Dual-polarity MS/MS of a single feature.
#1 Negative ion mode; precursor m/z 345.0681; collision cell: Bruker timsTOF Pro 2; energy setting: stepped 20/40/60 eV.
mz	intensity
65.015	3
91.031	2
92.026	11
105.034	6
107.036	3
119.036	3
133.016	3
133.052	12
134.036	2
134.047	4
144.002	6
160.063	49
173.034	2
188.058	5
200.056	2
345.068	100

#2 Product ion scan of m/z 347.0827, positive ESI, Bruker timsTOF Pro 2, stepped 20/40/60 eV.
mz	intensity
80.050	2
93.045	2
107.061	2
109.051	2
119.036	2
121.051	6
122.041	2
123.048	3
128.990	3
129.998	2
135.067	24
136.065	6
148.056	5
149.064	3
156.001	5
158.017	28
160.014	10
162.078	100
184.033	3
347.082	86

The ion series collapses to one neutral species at 346.0754 from 345.0681 as [M-H]-; 346.0754 from 347.0827 as [M+H]+.
What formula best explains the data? C15H12ClFN6O. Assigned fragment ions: from the [M+H]+ precursor, 162.078 C7H8N5+; 158.017 C7H6ClFN+; 156.001 C7H4ClFN+; 148.056 C9H7FN+; 121.051 C5H5N4+. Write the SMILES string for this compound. O=C1C(Nc2ncnc3[nH]ncc23)CCN1c1ccc(F)c(Cl)c1.
